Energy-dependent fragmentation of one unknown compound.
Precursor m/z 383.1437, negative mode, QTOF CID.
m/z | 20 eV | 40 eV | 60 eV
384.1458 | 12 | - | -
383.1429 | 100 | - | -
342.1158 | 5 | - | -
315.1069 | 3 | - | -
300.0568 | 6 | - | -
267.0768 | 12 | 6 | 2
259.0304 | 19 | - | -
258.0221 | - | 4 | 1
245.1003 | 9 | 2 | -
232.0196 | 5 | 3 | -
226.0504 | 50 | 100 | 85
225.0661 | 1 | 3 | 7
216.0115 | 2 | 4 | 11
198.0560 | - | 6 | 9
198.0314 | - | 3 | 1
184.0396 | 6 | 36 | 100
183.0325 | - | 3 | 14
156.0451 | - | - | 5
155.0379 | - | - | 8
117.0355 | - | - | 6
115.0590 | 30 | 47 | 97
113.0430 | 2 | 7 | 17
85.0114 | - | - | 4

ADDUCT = [M-H]-
FRAGMENTS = 267.0768 C15H11N2O3-, 226.0504 C13H8NO3-, 216.0115 C11H6NO2S-, 115.0590 C6H11S-, 113.0430 C6H9S-
FORMULA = C21H24N2O3S
SMILES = Cc1noc(C)c1NC(=O)c1oc2ccccc2c1CSC1CCCCC1
